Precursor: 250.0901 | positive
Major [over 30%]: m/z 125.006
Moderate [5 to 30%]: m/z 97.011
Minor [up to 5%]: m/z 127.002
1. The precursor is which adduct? [M+H-NH3]+
2. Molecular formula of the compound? C13H18N2O2S
3. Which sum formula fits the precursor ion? C13H16NO2S+
4. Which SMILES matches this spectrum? Cc1cscc1C(=O)N(C)C1(C(N)=O)CCCC1
5. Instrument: Bruker timsTOF Pro 2
6. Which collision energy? 40 eV
7. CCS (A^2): 152.3
